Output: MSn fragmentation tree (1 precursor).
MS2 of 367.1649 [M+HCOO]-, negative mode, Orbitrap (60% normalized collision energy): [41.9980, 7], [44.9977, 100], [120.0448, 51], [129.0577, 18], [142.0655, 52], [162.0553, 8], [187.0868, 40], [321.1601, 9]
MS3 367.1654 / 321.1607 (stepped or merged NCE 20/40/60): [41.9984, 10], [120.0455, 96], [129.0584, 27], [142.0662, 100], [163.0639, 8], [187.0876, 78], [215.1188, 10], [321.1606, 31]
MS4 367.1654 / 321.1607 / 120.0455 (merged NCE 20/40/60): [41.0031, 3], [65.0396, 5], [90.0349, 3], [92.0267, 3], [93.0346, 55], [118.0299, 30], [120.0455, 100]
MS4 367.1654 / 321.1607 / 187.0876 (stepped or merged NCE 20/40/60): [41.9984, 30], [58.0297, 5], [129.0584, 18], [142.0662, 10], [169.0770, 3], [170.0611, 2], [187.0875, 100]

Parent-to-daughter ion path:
C21H23N2O4-, minus CH2O2 gives C20H21N2O2-, minus C13H15NO gives C7H6NO-
C21H23N2O4-, minus CH2O2 gives C20H21N2O2-, minus C9H10O gives C11H11N2O-
1. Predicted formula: C20H22N2O2
2. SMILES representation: CCOc1ccc(CNC(=O)CCc2cccc3[nH]ccc23)cc1
3. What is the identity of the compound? N-[(4-ETHOXYPHENYL)METHYL]-3-(1H-INDOL-4-YL)PROPANAMIDE
